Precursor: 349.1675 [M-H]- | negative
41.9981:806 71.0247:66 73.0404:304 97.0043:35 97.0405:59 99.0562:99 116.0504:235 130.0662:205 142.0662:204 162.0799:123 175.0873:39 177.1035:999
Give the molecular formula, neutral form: C20H22N4O2
For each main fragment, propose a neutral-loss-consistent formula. 177.1035 C10H13N2O-, 142.0662 C10H8N-, 130.0662 C9H8N-, 116.0504 C8H6N-, 99.0562 C4H7N2O-, 73.0404 C2H5N2O-, 71.0247 C2H3N2O-, 41.9981 CNO-
Top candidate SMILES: CC(NC(=O)C(Cc1c[nH]c2ccccc12)NC(N)=O)c1ccccc1
Which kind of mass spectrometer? Orbitrap ID-X
Collision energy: NCE 60
